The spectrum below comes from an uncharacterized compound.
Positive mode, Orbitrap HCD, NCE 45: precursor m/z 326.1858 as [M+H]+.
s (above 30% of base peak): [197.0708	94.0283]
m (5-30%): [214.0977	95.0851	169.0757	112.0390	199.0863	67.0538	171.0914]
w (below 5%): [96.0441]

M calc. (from [M+H]+): 326.1858 - 1.0073 = 325.1785 Da
Tolerance 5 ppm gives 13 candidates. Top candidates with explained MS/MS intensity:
C14H24ClN7 +1.1 ppm, 72%
C19H23N3O2 -1.5 ppm, 93%
C10H25FN7O2P -1.9 ppm, 84%
C11H25ClFN7O -2.4 ppm, 72%
The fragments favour C19H23N3O2 (-1.5 ppm; RDBE 10).
So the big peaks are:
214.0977 C12H12N3O+, loss of C7H12O
199.0863 C12H11N2O+, loss of C7H13NO
197.0708 C12H9N2O+, loss of C7H15NO
169.0757 C11H9N2+, loss of C8H15NO2
95.0851 C7H11+, loss of C12H13N3O2
Portions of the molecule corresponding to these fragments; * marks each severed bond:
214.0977 *NC(=O)c1cnc(-c2ccccc2)nc1C
199.0863 *C(=O)c1cnc(-c2ccccc2)nc1C
197.0708 *C(=O)c1cnc(-c2ccccc2)nc1C
169.0757 *c1cnc(-c2ccccc2)nc1C
Note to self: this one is Cc1nc(-c2ccccc2)ncc1C(=O)NC1CCC(CO)CC1, C19H23N3O2.
